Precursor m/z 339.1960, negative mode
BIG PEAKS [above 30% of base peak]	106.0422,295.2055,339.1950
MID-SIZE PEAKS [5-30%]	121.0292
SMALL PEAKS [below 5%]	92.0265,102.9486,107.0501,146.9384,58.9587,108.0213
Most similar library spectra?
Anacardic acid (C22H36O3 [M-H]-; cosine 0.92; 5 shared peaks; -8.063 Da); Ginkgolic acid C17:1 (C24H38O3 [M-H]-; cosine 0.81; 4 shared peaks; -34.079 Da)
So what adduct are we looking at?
[M-H]-
Exact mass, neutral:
340.2038
Based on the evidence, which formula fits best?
C22H28O3
Note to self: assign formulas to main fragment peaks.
295.2055 C21H27O-; 121.0292 C7H5O2-; 106.0422 C7H6O-; 92.0265 C6H4O-
Substructures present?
carboxylic acid; phenol; benzene ring
Structure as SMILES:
CCCCCCCc1ccc(CCc2cccc(O)c2C(=O)O)cc1
MS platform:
Orbitrap ID-X, MSn scans merged into one pseudo-MS2
Collision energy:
merged NCE 20/30/40/60
